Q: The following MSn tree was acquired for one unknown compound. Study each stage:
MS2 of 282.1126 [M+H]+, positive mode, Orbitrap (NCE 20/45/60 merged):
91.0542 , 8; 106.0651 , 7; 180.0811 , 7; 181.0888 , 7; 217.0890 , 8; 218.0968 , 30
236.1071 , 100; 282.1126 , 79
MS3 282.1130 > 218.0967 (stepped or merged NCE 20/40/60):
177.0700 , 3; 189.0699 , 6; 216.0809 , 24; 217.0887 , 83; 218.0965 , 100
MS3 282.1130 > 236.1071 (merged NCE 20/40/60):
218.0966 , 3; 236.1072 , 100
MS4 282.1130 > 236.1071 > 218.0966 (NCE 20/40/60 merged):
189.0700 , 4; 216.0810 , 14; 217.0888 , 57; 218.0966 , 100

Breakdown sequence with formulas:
C17H16NO3+ -(CH4O3)-> C16H12N+
C17H16NO3+ -(CH2O2)-> C16H14NO+ -(H2O)-> C16H12N+
- Give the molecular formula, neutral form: C17H15NO3
- Ontology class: Phenylpropanoids and polyketides / Phenylpropanoic acids
- Report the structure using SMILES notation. CC(C(=O)O)c1ccc(N2Cc3ccccc3C2=O)cc1
- Name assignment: indoprofen
